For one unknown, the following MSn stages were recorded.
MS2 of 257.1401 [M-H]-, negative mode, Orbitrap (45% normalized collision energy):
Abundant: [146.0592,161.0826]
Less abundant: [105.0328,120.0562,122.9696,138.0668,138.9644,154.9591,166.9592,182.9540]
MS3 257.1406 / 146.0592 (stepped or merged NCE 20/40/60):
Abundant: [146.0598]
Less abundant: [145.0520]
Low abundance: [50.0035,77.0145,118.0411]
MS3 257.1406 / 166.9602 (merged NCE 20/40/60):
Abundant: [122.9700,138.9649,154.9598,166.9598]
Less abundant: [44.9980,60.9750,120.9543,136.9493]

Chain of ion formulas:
C14H17N4O-, minus C7H11O gives C7H6N4-
Formula	C14H18N4O
Smiles	Cc1nn(C)c2ncc(NC(=O)C3CC3(C)C)cc12
